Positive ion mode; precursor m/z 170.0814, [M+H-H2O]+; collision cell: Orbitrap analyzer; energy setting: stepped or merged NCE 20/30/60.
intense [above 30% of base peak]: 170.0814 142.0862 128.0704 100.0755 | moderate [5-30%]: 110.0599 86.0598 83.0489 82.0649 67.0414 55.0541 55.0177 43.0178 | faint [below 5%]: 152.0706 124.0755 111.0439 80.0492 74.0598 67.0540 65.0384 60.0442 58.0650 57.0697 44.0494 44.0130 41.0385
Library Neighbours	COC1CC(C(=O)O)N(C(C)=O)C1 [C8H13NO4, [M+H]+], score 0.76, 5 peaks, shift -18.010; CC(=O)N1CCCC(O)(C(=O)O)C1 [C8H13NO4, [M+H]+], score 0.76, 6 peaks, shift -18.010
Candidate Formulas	C8H13NO4 (+1.2 ppm)
Formula	C8H13NO4
Precursor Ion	C8H12NO3+
Smiles	C(=O)(O)CCC(=O)C(C)NC(C)=O
Name	Alaremycin 2
